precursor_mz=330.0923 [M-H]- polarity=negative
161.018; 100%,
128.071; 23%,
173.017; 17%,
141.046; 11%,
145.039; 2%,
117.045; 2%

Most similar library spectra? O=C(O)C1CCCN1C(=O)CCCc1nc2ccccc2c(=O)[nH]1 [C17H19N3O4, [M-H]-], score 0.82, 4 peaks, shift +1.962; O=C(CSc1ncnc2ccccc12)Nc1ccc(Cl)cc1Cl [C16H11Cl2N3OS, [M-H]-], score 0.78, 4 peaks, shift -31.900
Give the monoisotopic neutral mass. 331.0991
Candidate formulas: C16H17N3O3S (+1.6 ppm), C10H20Cl2FN5O2 (+5.3 ppm), C12H19ClN5O2P (+9.3 ppm); 65 CHNOPSFCl formulas within 10 ppm
Which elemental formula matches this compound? C16H17N3O3S
Annotate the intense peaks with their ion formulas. 173.017 C9H5N2S-, 161.018 C8H5N2S-, 128.071 C6H10NO2-
Q: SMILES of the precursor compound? O=C(O)C1CCN(C(=O)CSc2ncnc3ccccc23)CC1
Instrument: Bruker timsTOF Pro 2
Energy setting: 60 eV
Collision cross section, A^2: 189.3
